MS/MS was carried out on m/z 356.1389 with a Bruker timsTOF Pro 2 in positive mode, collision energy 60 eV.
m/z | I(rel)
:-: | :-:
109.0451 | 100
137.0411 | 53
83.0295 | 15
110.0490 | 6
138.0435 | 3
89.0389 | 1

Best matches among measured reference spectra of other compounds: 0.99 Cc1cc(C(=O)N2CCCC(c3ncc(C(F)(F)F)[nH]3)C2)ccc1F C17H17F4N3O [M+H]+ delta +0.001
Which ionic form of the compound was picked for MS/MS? [M+H]+
Mass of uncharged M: 355.1308
Anyone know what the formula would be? C17H17F4N3O
IHD? 9
Q: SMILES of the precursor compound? Cc1ccc(C(=O)N2CCCC(c3ncc(C(F)(F)F)[nH]3)C2)cc1F
